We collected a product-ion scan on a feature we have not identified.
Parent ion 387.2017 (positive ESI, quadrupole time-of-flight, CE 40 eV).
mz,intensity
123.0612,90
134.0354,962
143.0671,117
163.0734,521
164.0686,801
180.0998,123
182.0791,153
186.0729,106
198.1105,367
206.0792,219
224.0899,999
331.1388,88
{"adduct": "[M+H]+", "fragments": "224.0899 C9H13F3NO2+, 198.1105 C8H15F3NO+, 164.0686 C7H9F3N+, 163.0734 C8H10F3+, 134.0354 C6H4N3O+", "formula": "C18H25F3N4O2", "groups": "alcohol, nitrile, urea, piperidine, trifluoromethyl", "smiles": "CC(C)(C)n1cc(C#N)cc1NC(=O)N1CCC(C(C)(O)C(F)(F)F)CC1"}
